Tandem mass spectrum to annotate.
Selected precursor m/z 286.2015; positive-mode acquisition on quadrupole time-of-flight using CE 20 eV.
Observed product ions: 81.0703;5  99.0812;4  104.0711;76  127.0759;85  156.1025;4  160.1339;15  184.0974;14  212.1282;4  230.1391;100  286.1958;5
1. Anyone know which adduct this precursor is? [M+H]+
2. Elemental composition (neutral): C15H27NO4
3. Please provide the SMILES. CCOC(=O)CN(C(=O)C1CCOC(C)C1)C(C)(C)C
4. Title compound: ethyl 2-[N-tert-butyl-1-(2-methyloxan-4-yl)formamido]acetate
